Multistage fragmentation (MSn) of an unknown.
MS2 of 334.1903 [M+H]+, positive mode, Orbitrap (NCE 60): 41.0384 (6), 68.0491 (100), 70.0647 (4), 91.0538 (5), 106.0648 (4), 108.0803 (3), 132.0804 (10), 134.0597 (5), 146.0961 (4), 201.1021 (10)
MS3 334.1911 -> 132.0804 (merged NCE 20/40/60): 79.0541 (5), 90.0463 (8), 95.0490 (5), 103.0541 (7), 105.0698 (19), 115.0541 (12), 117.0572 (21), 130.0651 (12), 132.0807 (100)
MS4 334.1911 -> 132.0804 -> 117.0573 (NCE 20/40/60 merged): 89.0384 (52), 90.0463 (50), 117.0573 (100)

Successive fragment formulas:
C21H24N3O+ -(C12H14N2O)-> C9H10N+ -(CH3)-> C8H7N+
FORMULA	C21H23N3O
SMILES	Cc1ccccc1NC(=O)NCC#CCN1CCc2ccccc2C1
